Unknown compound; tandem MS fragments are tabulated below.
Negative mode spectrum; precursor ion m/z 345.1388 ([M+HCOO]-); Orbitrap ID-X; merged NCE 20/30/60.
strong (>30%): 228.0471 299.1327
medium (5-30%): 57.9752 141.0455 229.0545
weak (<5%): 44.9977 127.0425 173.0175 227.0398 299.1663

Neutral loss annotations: CH2O2 (formic acid from the adduct) to 299.1327
Q: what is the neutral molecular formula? C16H20N4S
Index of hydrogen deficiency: 9
Best-matching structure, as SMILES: CC(C)CCSc1nnc(-c2c[nH]c3ccccc23)n1C
